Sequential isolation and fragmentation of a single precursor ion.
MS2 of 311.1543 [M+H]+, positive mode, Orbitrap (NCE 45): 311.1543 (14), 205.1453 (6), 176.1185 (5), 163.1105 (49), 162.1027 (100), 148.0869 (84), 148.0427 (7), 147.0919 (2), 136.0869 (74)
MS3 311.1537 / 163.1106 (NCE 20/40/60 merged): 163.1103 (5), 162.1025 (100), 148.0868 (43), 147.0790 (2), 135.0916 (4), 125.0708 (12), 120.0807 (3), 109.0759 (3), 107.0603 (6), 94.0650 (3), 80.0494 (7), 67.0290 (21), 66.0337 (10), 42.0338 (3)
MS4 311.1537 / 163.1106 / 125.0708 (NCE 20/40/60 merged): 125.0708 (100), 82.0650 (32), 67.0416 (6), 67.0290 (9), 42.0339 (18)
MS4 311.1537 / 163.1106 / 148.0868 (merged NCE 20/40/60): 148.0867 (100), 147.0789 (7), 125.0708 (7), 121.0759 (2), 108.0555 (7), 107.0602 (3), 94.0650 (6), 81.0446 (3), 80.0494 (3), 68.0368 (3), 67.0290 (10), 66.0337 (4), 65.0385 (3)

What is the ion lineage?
C14H23N4O2S+, minus C5H10NO2S gives C9H13N3+, minus CH3 gives C8H10N3+
- Based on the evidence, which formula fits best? C14H22N4O2S
- Name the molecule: N-{[1-(4,6-dimethylpyrimidin-2-yl)azetidin-3-yl]methyl}-N-methylcyclopropanesulfonamide
- Can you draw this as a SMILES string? Cc1cc(C)nc(N2CC(CN(C)S(=O)(=O)C3CC3)C2)n1
